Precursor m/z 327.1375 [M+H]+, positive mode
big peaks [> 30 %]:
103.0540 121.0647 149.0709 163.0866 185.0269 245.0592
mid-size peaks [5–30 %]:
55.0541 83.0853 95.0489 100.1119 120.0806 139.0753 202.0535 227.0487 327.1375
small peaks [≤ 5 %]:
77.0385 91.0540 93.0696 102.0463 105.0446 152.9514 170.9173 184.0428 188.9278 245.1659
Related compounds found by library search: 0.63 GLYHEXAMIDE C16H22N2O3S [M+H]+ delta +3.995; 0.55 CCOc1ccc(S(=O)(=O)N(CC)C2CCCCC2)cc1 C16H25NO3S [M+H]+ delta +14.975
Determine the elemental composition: C15H22N2O4S
Precursor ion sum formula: C15H23N2O4S+
Label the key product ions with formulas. 245.0592 C9H13N2O4S+, 202.0535 C8H12NO3S+, 185.0269 C8H9O3S+, 121.0647 C8H9O+, 103.0540 C8H7+, 95.0489 C6H7O+, 83.0853 C6H11+, 55.0541 C4H7+
Please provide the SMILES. C1CCCC(NC(=O)NS(=O)(=O)c2ccc(C(C)O)cc2)C1
Exam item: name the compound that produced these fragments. Hydroxyhexamide
Which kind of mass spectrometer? Orbitrap ID-X
Energy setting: NCE 20/30/60 merged
